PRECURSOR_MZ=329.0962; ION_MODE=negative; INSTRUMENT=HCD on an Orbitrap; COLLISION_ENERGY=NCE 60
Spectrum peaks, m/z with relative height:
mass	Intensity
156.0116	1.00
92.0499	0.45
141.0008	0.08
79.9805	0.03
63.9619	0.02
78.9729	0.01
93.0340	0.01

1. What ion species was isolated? [M-H]-
2. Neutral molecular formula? C17H18N2O3S
3. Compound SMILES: O=C1CC(CNS(=O)(=O)c2ccccc2)CN1c1ccccc1
